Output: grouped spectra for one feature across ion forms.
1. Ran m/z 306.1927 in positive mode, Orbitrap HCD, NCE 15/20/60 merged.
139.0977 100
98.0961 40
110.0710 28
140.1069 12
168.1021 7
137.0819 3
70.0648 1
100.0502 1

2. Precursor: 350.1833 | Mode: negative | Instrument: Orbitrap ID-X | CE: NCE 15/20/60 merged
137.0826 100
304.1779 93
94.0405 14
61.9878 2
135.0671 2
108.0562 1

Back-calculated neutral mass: 305.1854 from 306.1927 as [M+H]+; 305.1851 from 350.1833 as [M+HCOO]-.
Question: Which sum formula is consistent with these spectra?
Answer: C15H23N5O2
Question: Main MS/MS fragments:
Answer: from the [M+H]+ precursor, 168.1021 C9H14NO2+; 140.1069 C8H14NO+; 139.0977 C6H11N4+; 110.0710 C5H8N3+; 98.0961 C6H12N+
Question: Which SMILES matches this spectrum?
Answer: CC(=O)NC1(C(=O)N2CCC(c3ncn[nH]3)C2)CCCCC1
